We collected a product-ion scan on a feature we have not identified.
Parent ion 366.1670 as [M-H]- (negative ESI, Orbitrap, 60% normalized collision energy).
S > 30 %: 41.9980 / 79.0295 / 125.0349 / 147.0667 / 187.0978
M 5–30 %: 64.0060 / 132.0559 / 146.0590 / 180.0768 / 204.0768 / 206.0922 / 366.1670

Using [M-H]-, the arithmetic 366.1670 + 1.0073 gives 367.1743 Da for M.
We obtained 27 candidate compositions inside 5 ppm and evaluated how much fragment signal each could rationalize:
C17H25N3O6 -0.2 ppm, 52%
C13H21F4N7O -0.3 ppm, 55%
C16H20F3N7 +2.9 ppm, 69%
C18H21N7O2 -3.8 ppm, 100%
Result: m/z 125.0349 explained (C5H5N2O2-, C18H21N7O2); not explained (C16H20F3N7).
Formula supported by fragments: C18H21N7O2, -3.8 ppm, RDBE 12.
Fragment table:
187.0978 C10H11N4-, loss of C8H9N3O2
147.0667 C7H7N4-, loss of C11H13N3O2
125.0349 C5H5N2O2-, loss of C13H15N5
79.0295 C4H3N2-, loss of C14H17N5O2
41.9980 CNO-, loss of C17H20N6O; cyanate
Fragment-to-structure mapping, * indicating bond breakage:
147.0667 *N(*)c1nccn2nc(C)cc12
125.0349 *c1cc(=O)n(C)c(=O)[nH]1
Our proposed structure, Cc1cc2c(N3CC4CN(c5cc(=O)n(C)c(=O)[nH]5)CC4C3)nccn2n1, matches the formula C18H21N7O2.
Note: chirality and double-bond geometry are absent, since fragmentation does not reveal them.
